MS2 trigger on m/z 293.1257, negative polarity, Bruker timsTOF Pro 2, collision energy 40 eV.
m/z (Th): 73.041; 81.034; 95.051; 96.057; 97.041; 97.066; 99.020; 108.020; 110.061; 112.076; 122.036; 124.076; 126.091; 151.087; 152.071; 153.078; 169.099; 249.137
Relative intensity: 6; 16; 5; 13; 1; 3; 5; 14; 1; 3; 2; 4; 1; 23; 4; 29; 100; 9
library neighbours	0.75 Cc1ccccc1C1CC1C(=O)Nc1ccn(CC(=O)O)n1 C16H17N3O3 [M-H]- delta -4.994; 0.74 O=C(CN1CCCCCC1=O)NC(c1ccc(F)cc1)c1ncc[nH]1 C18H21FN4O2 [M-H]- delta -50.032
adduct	[M-H]-
candidate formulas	C13H18N4O4 (+0.6 ppm), C11H20F2N4OS (+1.3 ppm), C14H14N8 (-4.0 ppm); 22 CHNOPSFCl formulas within 10 ppm
formula	C13H18N4O4
fragments	169.099 C8H13N2O2-; 153.078 C6H9N4O-; 151.087 C8H11N2O-
smiles	O=C(O)Cn1ccc(NC(=O)CN2CCCCCC2=O)n1
